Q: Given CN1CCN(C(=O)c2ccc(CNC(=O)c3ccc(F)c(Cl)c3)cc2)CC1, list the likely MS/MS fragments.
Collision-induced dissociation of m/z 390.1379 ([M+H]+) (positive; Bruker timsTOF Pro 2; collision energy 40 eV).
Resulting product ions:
m/z,intensity,Annotation
89.0392,6.2,
156.9855,51.4,C7H3ClFO+
262.0435,5.4,C14H10ClFNO+
290.0384,100.0,C15H10ClFNO2+
